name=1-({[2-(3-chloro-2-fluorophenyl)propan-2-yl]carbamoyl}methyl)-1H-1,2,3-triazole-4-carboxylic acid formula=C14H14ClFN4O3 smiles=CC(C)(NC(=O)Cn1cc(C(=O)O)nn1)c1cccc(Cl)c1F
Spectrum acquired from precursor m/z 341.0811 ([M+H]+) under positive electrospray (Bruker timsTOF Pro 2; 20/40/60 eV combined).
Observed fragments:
85.0396 : 2%
97.0401 : 17%
107.0293 : 3%
125.0351 : 14%
143.0065 : 100%
153.0414 : 3%
171.0375 : 53%
323.0708 : 26%
341.0817 : 22%
Ion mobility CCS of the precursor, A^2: 175.1
